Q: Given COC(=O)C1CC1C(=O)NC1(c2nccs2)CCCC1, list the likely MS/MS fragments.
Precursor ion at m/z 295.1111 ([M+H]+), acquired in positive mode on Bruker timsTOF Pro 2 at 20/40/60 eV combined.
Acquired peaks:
(295.1127,4%)(C14H19N2O3S+) (154.0502,6%)(C7H8NO3+) (152.0535,100%)(C8H10NS+) (150.0379,3%)(C8H8NS+) (124.0223,5%)(C6H6NS+) (123.0142,2%)(C6H5NS+) (98.0063,3%)(C4H4NS+) (86.0063,20%)(C3H4NS+) (67.0548,3%)(C5H7+)
Collision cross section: 169.9
